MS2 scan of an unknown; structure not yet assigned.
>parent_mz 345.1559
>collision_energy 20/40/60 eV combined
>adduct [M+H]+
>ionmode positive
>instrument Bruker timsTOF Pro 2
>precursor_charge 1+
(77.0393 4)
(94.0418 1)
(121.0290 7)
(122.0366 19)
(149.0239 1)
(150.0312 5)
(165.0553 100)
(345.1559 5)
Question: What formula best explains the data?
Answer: C17H20N4O4
Question: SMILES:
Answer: c1(N2CCN(C(=O)c3cccc(OC)c3OC)CC2)cc(O)ncn1
